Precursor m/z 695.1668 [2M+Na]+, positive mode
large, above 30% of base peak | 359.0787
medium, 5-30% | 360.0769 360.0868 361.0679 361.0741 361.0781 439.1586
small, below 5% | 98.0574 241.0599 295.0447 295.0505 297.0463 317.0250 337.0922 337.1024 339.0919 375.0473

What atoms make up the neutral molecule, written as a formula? C16H17ClN2O4
Resolved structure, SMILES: Cc1nc(C)c(C(=O)Nc2cc(C(=O)OC(C)C)ccc2Cl)o1
Common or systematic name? propan-2-yl 4-chloro-3-(2,4-dimethyl-1,3-oxazole-5-amido)benzoate
Which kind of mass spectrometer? Bruker timsTOF Pro 2
Collision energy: stepped 20/40/60 eV
CCS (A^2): 257.6
